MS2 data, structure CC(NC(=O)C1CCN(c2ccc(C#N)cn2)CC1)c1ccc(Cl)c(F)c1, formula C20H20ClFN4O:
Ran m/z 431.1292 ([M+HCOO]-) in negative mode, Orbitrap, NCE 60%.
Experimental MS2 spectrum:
44.9977 100
50.0031 38
91.0297 153
118.0406 999
128.9908 32
186.1031 22
